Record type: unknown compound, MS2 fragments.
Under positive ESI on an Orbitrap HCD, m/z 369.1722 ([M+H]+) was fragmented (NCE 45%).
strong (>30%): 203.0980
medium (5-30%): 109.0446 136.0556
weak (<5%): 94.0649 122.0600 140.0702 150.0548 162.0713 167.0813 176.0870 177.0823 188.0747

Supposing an [M+H]+ ion, M works out to 369.1722 - 1.0073 = 368.1649 Da.
Of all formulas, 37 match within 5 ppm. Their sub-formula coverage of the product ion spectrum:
C20H21FN4O2 +0.2 ppm, 100%
C17H22F2N4O3 -2.9 ppm, 100%
C18H26FN2O3P -4.3 ppm, 98%
NOTE: C20H21FN4O2 and C17H22F2N4O3 tie on coverage -> reporting C20H21FN4O2 (+0.2 ppm, RDBE 12)
Proposed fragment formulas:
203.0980 C12H12FN2+, loss of C8H10N2O2
177.0823 C10H10FN2+, loss of C10H12N2O2
150.0548 C8H8NO2+, loss of C12H14FN3
109.0446 C7H6F+, loss of C13H16N4O2; fluorobenzyl
Cleaved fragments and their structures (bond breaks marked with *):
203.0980 *C(C)c1cnn(-c2ccc(F)cc2)c1C
177.0823 *c1cnn(-c2ccc(F)cc2)c1C
150.0548 *C(=O)c1onc2c1CCCC2
Result: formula C20H21FN4O2, SMILES Cc1c(C(C)NC(=O)c2onc3c2CCCC3)cnn1-c1ccc(F)cc1
